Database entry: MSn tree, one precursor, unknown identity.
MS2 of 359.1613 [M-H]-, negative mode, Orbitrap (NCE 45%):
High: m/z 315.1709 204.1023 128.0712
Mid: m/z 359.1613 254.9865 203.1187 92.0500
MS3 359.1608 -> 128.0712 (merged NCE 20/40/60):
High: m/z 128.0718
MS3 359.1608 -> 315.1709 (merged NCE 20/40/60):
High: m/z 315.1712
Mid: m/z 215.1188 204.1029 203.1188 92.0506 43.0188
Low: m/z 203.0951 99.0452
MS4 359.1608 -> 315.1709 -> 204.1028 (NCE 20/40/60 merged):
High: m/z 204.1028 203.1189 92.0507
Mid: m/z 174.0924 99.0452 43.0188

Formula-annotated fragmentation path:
C19H23N2O5- -(C13H13NO3)-> C6H10NO2-
C19H23N2O5- -(CO2)-> C18H23N2O3- -(C6H9NO)-> C12H14NO2-
FORMULA: C19H24N2O5
SMILES: C1CCC(C(=O)Nc2ccc(C(=O)N3CCC(C(=O)O)CC3)cc2)CO1
NAME: 1-[4-(oxane-3-amido)benzoyl]piperidine-4-carboxylic acid
